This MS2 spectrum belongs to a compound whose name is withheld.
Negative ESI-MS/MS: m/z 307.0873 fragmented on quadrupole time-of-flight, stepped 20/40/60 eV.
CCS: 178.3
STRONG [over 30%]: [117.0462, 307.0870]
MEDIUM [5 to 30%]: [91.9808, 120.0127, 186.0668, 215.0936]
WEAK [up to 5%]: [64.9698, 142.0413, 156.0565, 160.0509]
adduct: [M-H]-
formula: C13H16N4O3S
smiles: O=C(NCCN1CCCS1(=O)=O)c1n[nH]c2ccccc12
